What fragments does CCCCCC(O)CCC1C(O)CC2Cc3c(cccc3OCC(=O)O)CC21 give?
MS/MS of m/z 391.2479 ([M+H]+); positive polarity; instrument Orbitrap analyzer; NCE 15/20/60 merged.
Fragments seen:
mass/charge  Abund  label
355.2260  100  C23H31O3+
243.1013  67  C15H15O3+
203.0703  32  C12H11O3+
197.0960  31  C14H13O+
169.0649  25  C12H9O+
157.0647  33  C11H9O+
145.0648  36  C10H9O+
67.0542  33  C5H7+
